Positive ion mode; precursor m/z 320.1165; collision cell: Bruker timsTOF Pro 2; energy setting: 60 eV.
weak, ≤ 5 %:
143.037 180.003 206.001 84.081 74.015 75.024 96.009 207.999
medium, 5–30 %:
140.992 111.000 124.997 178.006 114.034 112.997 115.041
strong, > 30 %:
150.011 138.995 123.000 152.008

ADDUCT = [M+H]+
FORMULA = C16H18ClN3O2
SMILES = CNCC1CCN(C(=O)c2ncoc2-c2ccccc2Cl)C1
